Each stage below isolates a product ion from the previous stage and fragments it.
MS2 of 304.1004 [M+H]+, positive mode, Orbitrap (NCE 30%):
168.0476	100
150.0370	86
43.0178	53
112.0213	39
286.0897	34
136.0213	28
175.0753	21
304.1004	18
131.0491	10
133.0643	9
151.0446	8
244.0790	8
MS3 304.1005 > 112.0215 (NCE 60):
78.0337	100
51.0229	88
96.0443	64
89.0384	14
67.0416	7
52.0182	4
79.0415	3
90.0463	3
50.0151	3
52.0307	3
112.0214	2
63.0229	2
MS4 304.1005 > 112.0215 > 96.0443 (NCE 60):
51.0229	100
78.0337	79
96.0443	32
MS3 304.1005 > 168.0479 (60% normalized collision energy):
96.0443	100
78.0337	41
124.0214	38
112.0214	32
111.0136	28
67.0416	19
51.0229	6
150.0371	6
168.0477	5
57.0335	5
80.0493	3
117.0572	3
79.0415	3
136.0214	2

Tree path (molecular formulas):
C16H18NO3S+ -(C11H12O3)-> C5H6NS+
C16H18NO3S+ -(C8H8O2)-> C8H10NOS+
1. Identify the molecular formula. C16H17NO3S
2. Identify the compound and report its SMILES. CC(=O)c1ccc(OCC(O)CSc2ccccn2)cc1
